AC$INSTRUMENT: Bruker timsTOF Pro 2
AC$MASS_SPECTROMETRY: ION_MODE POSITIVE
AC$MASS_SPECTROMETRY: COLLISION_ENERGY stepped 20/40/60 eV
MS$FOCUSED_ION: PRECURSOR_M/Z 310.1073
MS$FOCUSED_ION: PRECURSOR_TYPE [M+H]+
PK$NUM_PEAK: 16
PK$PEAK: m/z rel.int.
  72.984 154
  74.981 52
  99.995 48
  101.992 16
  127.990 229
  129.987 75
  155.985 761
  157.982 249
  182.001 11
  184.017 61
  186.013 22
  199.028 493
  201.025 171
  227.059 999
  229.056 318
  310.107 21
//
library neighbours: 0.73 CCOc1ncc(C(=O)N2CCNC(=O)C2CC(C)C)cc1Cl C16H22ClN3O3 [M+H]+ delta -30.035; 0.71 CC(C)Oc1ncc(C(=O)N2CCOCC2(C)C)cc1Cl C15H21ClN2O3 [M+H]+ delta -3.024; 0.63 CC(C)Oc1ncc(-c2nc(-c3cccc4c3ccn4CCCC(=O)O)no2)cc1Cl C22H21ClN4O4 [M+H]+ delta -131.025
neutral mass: 309.0993
formula: C13H16ClN5O2
fragments: 227.059 C10H12ClN2O2+, 199.028 C8H8ClN2O2+, 184.017 C8H7ClNO2+, 155.985 C6H3ClNO2+, 127.990 C5H3ClNO+, 99.995 C4H3ClN+
groups: amide, pyridine, aryl chloride
smiles: CCOc1ncc(C(=O)NCCn2cnnc2C)cc1Cl
